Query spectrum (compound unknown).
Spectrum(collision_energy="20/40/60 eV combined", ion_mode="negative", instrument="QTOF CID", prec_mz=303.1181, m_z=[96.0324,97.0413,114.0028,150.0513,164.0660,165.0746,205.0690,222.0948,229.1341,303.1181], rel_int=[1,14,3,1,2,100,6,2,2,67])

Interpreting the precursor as [M-H]- gives M = 303.1181 + 1.0073, i.e. 304.1254 Da.
formula_candidates=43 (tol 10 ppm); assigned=C16H20N2O2S; error=+2.7 ppm; rdbe=8
Here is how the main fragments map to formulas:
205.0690 C12H13OS-, loss of C4H6N2O
165.0746 C10H13S-, loss of C6H6N2O2
97.0413 C4H5N2O-, loss of C12H14OS
Substructure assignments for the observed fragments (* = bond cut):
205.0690 *C(=O)CSc1c(C)c(C)cc(C)c1C
165.0746 *Sc1c(C)c(C)cc(C)c1C
97.0413 *Nc1cc(C)no1
Annotation: Cc1cc(NC(=O)CSc2c(C)c(C)cc(C)c2C)on1, C16H20N2O2S
